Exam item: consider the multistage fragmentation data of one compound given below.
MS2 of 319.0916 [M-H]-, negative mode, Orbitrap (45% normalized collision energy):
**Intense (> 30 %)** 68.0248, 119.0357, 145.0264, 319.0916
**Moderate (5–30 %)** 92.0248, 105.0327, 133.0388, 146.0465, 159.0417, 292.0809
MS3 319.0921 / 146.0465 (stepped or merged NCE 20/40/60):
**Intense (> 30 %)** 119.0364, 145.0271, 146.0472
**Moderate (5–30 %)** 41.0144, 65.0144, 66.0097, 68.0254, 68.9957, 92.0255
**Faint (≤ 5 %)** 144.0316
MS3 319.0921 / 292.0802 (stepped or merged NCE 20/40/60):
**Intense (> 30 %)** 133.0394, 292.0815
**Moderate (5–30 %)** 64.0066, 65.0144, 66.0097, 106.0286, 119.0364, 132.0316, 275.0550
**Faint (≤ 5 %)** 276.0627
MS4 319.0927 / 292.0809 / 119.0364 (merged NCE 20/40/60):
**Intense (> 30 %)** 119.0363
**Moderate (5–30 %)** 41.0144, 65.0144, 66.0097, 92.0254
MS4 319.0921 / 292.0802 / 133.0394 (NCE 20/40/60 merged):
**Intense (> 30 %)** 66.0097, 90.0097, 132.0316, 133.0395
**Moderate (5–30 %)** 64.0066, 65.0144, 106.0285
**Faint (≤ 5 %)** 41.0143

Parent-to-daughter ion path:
C14H10F3N6-, minus C8H6F3N gives C6H4N5-
C14H10F3N6-, minus CHN gives C13H9F3N5-
formula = C14H11F3N6
smiles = FC(F)(F)c1cccc(CNc2cc(-n3cncn3)ncn2)c1
